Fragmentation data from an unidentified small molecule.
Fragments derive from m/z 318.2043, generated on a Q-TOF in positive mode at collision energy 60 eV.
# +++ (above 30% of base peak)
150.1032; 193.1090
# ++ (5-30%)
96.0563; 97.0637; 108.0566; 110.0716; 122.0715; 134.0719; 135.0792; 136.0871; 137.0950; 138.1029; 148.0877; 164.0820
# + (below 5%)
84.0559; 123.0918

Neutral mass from [M+H]+: 318.2043 - 1.0073 = 317.1970 Da.
Taking C15H23N7O from the 15 candidates at 10 ppm (+1.9 ppm error, RDBE 8).
Annotated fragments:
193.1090 C9H13N4O+, loss of C6H11N3
150.1032 C8H12N3+, loss of C7H12N4O
138.1029 C7H12N3+, loss of C8H12N4O
136.0871 C7H10N3+, loss of C8H14N4O
122.0715 C6H8N3+, loss of C9H16N4O
Output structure Cn1cnnc1C1CCCN(C(=O)NCCCn2ccnc2)C1, formula C15H23N7O.
